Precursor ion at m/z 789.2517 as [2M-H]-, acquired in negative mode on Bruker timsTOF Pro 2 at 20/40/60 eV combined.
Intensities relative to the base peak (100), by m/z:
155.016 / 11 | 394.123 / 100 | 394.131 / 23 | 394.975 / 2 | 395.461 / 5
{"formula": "C21H21N3O3S", "fragments": "155.016 C7H7O2S-", "rdbe": "13", "smiles": "CS(=O)(=O)c1ccc(C(=O)Nc2ccc(-c3cn4c(n3)CCCC4)cc2)cc1", "name": "N-(4-{5H,6H,7H,8H-imidazo[1,2-a]pyridin-2-yl}phenyl)-4-methanesulfonylbenzamide"}
